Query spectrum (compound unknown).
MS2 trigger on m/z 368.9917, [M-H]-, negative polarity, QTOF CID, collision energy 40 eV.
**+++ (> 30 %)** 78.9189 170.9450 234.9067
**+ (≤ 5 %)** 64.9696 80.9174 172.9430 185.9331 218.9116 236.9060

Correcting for [M-H]-, the parent compound comes out at 368.9917 + 1.0073 = 369.9990 Da.
Elemental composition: C14H15BrN2O3S, +0.8 ppm, RDBE 8.
Working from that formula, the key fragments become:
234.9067 C6H4BrO3S-, loss of C8H10N2
218.9116 C6H4BrO2S-, loss of C8H10N2O
170.9450 C6H4BrO-, loss of C8H10N2O2S
78.9189 Br-, loss of C14H14N2O3S; bromide
64.9696 HO2S-, loss of C14H13BrN2O
Substructure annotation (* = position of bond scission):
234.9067 *Oc1ccc(Br)cc1S(*)(=O)=O
218.9116 *c1ccc(Br)cc1S(*)(=O)=O
170.9450 *Oc1ccc(Br)cc1*
The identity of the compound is CCOc1ccc(Br)cc1S(=O)(=O)NCc1ccncc1, formula C14H15BrN2O3S.
